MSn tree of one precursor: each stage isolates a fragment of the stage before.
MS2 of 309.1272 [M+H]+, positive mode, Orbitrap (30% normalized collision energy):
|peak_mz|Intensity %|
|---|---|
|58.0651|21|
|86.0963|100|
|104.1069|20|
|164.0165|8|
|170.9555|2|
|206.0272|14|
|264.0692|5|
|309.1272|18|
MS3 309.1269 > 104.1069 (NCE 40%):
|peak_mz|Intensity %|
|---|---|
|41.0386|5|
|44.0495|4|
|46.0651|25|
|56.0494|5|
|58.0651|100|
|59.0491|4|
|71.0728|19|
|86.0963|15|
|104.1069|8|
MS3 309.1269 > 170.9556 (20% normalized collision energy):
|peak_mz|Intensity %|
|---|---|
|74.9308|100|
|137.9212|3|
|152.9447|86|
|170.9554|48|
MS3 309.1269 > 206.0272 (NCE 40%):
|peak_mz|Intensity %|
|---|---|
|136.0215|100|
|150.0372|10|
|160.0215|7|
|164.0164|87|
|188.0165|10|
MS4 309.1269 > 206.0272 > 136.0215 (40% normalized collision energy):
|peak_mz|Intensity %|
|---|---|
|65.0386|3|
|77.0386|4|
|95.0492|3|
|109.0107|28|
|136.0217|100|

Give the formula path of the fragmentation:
C15H21N2O3S+ -(C10H7NO2S)-> C5H14NO+
C15H21N2O3S+ -(C5H13NO)-> C10H8NO2S+ -(C3H2O2)-> C7H6NS+
Q: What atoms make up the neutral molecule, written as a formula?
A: C15H20N2O3S
Q: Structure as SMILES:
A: CN(C)CCCOC(=O)CC1Sc2ccccc2NC1=O
